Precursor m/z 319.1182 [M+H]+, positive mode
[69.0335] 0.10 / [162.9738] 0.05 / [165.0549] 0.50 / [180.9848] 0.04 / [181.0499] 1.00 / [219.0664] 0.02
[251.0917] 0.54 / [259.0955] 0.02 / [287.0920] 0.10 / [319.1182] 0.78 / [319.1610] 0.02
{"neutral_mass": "318.1103", "formula": "C17H18O6", "fragments": "251.0917 C13H15O5+, 181.0499 C9H9O4+, 165.0549 C9H9O3+", "np_class": "Polyketides / Aromatic polyketides / Griseofulvins", "smiles": "O(C)C1=CC(=O)CC(C)C12Oc1cc(OC)cc(OC)c1C2=O", "name": "Dechlorogriseofulvin", "reported_from": "Penicillium griseofulvum, Penicillium spinulosum and others", "instrument": "Orbitrap ID-X", "collision_energy": "NCE 20%"}
